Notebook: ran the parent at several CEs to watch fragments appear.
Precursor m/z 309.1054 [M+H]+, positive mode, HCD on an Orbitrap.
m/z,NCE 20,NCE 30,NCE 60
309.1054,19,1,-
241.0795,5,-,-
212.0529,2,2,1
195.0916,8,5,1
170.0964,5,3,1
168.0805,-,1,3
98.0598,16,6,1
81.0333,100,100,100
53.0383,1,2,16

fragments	98.0598 C5H8NO+, 81.0333 C5H5O+, 53.0383 C4H5+
formula	C18H16N2OS
smiles	S=C(NCc1ccco1)Nc1ccc(-c2ccccc2)cc1
name	1-(biphenyl-4-yl)-3-(furan-2-ylmethyl)thiourea
